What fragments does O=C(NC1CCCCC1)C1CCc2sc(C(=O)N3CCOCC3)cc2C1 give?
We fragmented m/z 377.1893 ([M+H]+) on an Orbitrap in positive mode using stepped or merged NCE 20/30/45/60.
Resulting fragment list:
INTENSE [> 30 %]:
377.1886 [C20H29N2O3S+] 290.1212 [C16H20NO2S+] 250.0898 [C13H16NO2S+] 163.0211 [C9H7OS+]
MODERATE [5–30 %]:
295.1112 [C14H19N2O3S+] 137.0418 [C8H9S+] 114.0548 [C5H8NO2+] 70.0286 [C3H4NO+]
